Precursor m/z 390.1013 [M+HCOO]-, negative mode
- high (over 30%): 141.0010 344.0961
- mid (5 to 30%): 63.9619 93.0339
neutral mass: 345.1035
formula: C18H19NO4S
smiles: c1ccccc1S(=O)(=O)CCCC(=O)Nc1cccc(C(C)=O)c1
instrument: Orbitrap ID-X
collision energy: merged NCE 15/20/60
